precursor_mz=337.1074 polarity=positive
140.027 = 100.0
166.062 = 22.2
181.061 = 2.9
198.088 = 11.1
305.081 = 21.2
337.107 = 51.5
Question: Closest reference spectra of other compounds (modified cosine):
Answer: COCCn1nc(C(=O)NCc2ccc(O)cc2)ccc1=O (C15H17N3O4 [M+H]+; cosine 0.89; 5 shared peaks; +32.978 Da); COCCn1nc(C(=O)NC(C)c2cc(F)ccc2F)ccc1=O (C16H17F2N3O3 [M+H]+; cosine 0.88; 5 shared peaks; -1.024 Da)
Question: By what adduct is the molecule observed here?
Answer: [M+H]+
Question: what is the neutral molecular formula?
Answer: C15H17ClN4O3
Question: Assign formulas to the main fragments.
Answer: 305.081 C14H14ClN4O2+; 198.088 C8H12N3O3+; 166.062 C7H8N3O2+; 140.027 C7H7ClN+
Question: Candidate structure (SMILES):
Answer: COCCn1nc(C(=O)NC(C)c2ccc(Cl)cn2)ccc1=O
Question: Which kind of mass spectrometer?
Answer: Bruker timsTOF Pro 2
Question: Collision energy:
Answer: 20 eV
Question: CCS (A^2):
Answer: 180.5
